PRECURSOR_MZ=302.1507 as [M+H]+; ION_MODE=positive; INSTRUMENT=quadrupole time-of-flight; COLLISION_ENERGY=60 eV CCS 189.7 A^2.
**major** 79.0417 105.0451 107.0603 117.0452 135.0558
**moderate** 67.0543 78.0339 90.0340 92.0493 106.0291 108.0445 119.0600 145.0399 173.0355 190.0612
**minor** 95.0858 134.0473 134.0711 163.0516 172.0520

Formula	C16H19N3O3
Groups	amide; alcohol; pyridine
Smiles	n1cccc(-c2nc(C(=O)NC3CCC(CO)CC3)co2)c1
